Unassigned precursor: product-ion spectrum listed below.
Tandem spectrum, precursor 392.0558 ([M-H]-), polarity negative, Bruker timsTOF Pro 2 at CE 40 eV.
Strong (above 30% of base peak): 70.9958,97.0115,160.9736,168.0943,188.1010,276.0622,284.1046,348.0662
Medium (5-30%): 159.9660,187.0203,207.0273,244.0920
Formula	C14H17F2N3O4S2
Groups	carboxylic acid; aniline nitrogen; sulfonamide; thiophene; pyrazole
Smiles	Cc1cc(S(=O)(=O)Nc2cn(CC(C)C)nc2C(F)F)sc1C(=O)O
